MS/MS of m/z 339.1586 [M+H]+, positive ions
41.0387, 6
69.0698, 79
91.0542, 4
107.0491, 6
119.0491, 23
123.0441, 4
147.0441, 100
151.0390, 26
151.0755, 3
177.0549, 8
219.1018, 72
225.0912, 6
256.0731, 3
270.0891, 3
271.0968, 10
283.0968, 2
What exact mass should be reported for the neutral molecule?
338.1518
Formula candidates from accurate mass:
C9H22F4N6OS (+0.4 ppm), C21H22O4 (-1.4 ppm), C12H16F2N10 (-4.2 ppm), C14H27FN2O2S2 (+4.5 ppm), C14H19F5N4 (-4.9 ppm); 29 CHNOPSFCl formulas within 5 ppm
What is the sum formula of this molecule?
C21H22O4
Give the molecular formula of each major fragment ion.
271.0968 C16H15O4+, 225.0912 C15H13O2+, 219.1018 C13H15O3+, 177.0549 C10H9O3+, 151.0390 C8H7O3+, 147.0441 C9H7O2+, 119.0491 C8H7O+, 69.0698 C5H9+
Which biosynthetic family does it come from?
Shikimates and Phenylpropanoids; Flavonoids
Which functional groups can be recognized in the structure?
ketone; phenol; methoxy; benzene ring; prenyl
Output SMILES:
COc1cc2c(cc1CC=C(C)C)C(=O)CC(c1ccc(O)cc1)O2
Annotated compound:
Bavachinin
Source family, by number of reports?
Fabaceae
Instrument:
Orbitrap ID-X
Energy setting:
NCE 45
